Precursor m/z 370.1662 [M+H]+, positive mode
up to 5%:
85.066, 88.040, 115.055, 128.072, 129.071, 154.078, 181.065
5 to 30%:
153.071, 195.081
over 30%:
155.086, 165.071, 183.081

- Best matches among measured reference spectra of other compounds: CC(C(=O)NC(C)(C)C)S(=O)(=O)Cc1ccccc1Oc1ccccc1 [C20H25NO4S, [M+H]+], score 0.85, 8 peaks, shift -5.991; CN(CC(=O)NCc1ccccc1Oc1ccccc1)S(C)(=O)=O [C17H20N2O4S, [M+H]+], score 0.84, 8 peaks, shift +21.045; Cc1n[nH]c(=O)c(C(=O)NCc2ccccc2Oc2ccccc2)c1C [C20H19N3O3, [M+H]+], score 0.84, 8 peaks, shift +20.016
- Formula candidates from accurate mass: C15H29Cl2N3O3 (+0.9 ppm), C21H23NO5 (+3.5 ppm), C18H27NO5S (-5.6 ppm); 64 CHNOPSFCl formulas within 10 ppm
- Which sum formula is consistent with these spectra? C21H23NO5
- What's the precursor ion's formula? C21H24NO5+
- Structure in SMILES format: O=C(O)CN(C(=O)COc1ccccc1-c1ccccc1)C1CCOCC1
- Instrument: Bruker timsTOF Pro 2
- CE: 40 eV
- Collision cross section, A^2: 187.2
